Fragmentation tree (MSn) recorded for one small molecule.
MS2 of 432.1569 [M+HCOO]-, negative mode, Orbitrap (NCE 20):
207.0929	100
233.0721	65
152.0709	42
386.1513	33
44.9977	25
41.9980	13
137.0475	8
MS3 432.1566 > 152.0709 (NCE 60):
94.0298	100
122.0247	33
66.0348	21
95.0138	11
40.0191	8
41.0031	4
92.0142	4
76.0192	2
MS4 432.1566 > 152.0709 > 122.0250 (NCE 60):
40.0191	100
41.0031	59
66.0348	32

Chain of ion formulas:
C21H23FN3O6- -(C13H13FN2O4)-> C8H10NO2- -(C2H6)-> C6H4NO2-
- MolecularFormula: C20H22FN3O4
- Annotated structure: COc1cccc(NC(=O)NCC2CC(=O)N(c3ccc(F)cc3)C2)c1OC
